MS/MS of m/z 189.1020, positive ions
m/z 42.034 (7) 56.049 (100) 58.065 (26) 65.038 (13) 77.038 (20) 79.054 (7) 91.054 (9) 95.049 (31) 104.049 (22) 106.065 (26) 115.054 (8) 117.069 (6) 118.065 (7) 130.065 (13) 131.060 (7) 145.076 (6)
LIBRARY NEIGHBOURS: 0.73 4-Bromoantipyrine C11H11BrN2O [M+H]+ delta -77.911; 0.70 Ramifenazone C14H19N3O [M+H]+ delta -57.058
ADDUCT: [M+H]+
FORMULA: C11H12N2O
DIAGNOSTIC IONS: 77.038 = phenyl
SMILES: Cc1cc(=O)n(-c2ccccc2)n1C
NAME: antipyrine
INSTRUMENT: Orbitrap ID-X
COLLISION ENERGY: NCE 60%
